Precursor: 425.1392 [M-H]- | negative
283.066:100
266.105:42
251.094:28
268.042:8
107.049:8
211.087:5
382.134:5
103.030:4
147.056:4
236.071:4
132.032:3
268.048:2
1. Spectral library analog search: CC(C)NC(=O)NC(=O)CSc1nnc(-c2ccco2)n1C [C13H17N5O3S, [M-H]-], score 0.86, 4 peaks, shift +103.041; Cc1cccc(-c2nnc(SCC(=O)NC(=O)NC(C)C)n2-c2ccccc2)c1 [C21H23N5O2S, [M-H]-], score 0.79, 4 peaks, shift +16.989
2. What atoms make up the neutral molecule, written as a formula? C20H22N6O3S
3. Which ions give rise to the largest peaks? 283.066 C14H11N4OS-, 251.094 C14H11N4O-, 107.049 C7H7O-
4. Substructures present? amide, imide, methoxy, urea, thioether, benzene ring, pyridine
5. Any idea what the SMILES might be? c1(SC(C(=O)NC(N)=O)C(C)C)nnc(-c2ccncc2)n1-c1ccc(OC)cc1
6. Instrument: Bruker timsTOF Pro 2
7. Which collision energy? 40 eV
8. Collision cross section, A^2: 199.0
